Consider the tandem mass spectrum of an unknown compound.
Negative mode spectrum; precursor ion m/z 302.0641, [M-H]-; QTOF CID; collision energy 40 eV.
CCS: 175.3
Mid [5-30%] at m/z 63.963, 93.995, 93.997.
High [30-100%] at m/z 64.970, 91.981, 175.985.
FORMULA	C11H17N3O3S2
SMILES	CNS(=O)(=O)c1csc(C(=O)N2CCCC2CN)c1
